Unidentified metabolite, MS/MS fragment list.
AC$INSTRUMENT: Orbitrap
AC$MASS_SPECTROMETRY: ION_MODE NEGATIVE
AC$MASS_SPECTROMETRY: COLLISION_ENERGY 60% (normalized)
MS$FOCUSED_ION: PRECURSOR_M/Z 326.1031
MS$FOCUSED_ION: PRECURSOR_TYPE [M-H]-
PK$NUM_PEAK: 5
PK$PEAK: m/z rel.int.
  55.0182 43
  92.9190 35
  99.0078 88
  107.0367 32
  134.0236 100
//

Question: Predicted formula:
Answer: C18H17NO5
Question: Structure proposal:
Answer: COc1ccccc1Oc1ccc(N2CC(C(=O)O)CC2=O)cc1
